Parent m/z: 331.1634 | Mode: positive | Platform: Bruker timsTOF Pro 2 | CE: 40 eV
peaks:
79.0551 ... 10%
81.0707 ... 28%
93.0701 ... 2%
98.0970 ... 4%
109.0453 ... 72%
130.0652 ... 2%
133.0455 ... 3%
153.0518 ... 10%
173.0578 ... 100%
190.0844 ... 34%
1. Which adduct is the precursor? [M+H]+
2. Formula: C16H21F3N2O2
3. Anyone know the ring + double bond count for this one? 6
4. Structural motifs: alcohol; urea; benzene ring; trifluoromethyl
5. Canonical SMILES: O=C(NC1CCC(O)CC1)NC(Cc1ccccc1)C(F)(F)F
6. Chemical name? 3-(4-hydroxycyclohexyl)-1-(1,1,1-trifluoro-3-phenylpropan-2-yl)urea
